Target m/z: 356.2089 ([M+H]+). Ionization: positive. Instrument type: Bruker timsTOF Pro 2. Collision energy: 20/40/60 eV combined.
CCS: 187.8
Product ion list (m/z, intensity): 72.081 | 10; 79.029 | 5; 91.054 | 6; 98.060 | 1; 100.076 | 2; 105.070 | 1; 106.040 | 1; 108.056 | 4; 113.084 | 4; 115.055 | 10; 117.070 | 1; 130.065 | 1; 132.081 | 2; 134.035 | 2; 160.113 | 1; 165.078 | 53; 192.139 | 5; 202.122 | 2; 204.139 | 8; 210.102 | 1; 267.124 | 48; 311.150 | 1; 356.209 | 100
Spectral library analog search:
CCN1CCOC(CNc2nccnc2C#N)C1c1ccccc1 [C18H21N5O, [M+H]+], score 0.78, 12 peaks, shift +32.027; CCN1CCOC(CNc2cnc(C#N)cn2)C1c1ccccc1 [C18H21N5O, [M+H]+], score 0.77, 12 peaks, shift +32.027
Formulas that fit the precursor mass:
C19H25N5O2 (+2.2 ppm), C17H30N3O3P (-2.4 ppm), C14H31FN3O4P (-5.6 ppm), C16H31F2NO3S (+6.6 ppm); 33 CHNOPSFCl formulas within 10 ppm
What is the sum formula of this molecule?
C19H25N5O2
Any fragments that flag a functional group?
100.076 = methylene-morpholinium, 91.054 = benzyl/tropylium
Which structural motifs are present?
amide; tertiary amine; benzene ring; morpholine
Enter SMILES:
CCN1CCOC(CNc2ccc(C(=O)NC)nn2)C1c1ccccc1
